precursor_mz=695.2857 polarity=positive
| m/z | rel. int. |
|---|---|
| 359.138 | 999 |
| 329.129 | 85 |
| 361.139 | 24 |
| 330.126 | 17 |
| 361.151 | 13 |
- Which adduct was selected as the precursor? [2M+Na]+
- Enter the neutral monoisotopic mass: 336.1485
- What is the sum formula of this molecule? C17H21FN2O4
- Precursor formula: C34H42F2N4NaO8+
- Instrument: Bruker timsTOF Pro 2
- Collision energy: 60 eV
- Collision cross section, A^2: 245.9
